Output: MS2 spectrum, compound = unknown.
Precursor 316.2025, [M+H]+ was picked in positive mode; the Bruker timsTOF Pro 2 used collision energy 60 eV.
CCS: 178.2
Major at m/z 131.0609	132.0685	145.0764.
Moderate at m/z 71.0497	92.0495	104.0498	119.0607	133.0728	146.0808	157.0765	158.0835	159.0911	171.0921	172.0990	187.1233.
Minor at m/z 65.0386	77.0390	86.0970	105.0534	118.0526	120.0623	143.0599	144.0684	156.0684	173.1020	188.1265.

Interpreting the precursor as [M+H]+ gives M = 316.2025 - 1.0073, i.e. 315.1952 Da.
Filtering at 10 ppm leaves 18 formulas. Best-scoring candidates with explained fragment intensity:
C11H25N9S -0.4 ppm, 37%
C18H25N3O2 +1.7 ppm, 91%
C11H22FN9O +6.6 ppm, 55%
C16H24F3N3 +9.5 ppm, 38%
C13H23F2N7 -9.8 ppm, 49%
Chosen: C18H25N3O2. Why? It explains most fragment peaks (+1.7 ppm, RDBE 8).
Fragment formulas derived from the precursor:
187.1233 C12H15N2+, loss of C6H11NO2
172.0990 C11H12N2+, loss of C7H14NO2
171.0921 C11H11N2+, loss of C7H15NO2
157.0765 C10H9N2+, loss of C8H17NO2
132.0685 C8H8N2+, loss of C10H18NO2
131.0609 C8H7N2+, loss of C10H19NO2
119.0607 C7H7N2+, loss of C11H19NO2
Fragment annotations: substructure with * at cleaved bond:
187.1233 *C(c1nc2ccccc2[nH]1)C(C)CC
157.0765 *C(C)C(*)c1nc2ccccc2[nH]1
132.0685 *C(*)c1nc2ccccc2[nH]1
131.0609 *C(*)c1nc2ccccc2[nH]1
Top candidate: N-[1-(1H-1,3-benzodiazol-2-yl)-2-methylbutyl]-2-(oxolan-2-yl)acetamide, C18H25N3O2, SMILES CCC(C)C(NC(=O)CC1CCCO1)c1nc2ccccc2[nH]1
